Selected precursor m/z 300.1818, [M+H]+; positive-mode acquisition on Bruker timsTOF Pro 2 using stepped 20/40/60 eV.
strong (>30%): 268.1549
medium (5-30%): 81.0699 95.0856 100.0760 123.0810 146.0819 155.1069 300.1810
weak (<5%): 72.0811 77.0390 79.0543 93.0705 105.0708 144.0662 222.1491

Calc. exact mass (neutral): 299.1733
Any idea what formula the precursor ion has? C15H26NO5+
Assigned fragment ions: 268.1549 C14H22NO4+; 146.0819 C6H12NO3+; 95.0856 C7H11+
Give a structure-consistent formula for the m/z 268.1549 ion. C14H22NO4+
So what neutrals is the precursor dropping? CH4O (methanol) to 268.1549
Diagnostic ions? 100.0760 = methylene-morpholinium
From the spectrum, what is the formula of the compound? C15H25NO5
Anyone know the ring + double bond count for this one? 4
Which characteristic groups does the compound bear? carboxylic acid; amide; methoxy; morpholine
Predicted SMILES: O(C)C1CCCC(CC(=O)N2CC(C)OC(C(=O)O)C2)C1
Name: rac-(2R,6R)-4-[2-(3-methoxycyclohexyl)acetyl]-6-methylmorpholine-2-carboxylic acid
